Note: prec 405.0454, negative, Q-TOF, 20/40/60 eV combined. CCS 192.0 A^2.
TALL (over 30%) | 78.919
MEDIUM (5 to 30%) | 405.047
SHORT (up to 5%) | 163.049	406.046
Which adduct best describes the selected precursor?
[M-H]-
Exact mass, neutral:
406.0528
Give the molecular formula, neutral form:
C18H19BrN2O4
What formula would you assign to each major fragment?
78.919 Br-
Determine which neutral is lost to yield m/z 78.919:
C18H18N2O4
Which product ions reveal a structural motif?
78.919 = bromide
What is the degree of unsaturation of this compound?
10
Annotation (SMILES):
COc1ccc(Br)c(C(=O)NC2CCN(C(=O)c3ccoc3)CC2)c1
